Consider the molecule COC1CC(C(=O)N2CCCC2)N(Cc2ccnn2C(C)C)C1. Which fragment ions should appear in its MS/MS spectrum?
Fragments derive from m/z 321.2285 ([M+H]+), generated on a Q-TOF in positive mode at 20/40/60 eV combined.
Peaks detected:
[81.0459,100]
[84.0819,4]
[98.0609,4]
[123.0926,82]
[180.1137,2]
[197.1295,6]
[211.1446,8]
[222.1608,86]
[279.1827,2]
[321.2292,81]
